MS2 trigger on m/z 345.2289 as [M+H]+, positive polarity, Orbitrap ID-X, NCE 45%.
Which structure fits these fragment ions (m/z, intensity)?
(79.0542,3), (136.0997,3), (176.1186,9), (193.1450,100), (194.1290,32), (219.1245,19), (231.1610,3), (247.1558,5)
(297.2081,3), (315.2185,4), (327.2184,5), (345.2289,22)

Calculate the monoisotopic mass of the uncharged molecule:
344.2212
Formula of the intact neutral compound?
C19H28N4O2
Which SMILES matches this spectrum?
CN1CCN(c2ccnc(NC(=O)C3CC3C3CCOCC3)c2)CC1
